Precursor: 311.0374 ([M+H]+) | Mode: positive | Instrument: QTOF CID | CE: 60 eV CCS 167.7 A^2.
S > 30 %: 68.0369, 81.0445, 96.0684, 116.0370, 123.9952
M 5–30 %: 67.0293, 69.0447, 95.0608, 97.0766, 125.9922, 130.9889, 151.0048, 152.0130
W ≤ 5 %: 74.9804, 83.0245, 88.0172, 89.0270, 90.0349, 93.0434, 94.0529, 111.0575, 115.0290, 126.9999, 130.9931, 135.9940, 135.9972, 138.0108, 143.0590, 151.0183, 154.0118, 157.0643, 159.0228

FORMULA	C12H11ClN4O2S
SMILES	c1(Cl)ccc(C#N)c(NS(=O)(=O)c2cnn(CC)c2)c1
